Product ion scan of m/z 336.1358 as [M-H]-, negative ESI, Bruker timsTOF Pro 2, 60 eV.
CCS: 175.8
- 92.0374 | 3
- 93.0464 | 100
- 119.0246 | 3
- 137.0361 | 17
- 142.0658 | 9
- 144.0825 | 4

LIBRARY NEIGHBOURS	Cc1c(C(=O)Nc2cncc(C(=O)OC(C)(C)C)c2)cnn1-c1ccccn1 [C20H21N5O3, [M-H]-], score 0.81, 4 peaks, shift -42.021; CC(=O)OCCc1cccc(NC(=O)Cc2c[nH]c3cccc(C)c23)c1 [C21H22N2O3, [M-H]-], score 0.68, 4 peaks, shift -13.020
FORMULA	C19H19N3O3
FRAGMENTS	144.0825 C10H10N-, 142.0658 C10H8N-, 137.0361 C6H5N2O2-, 119.0246 C6H3N2O-, 93.0464 C5H5N2-
SMILES	CCOC(=O)c1ncccc1NC(=O)Cc1c[nH]c2c(C)cccc12
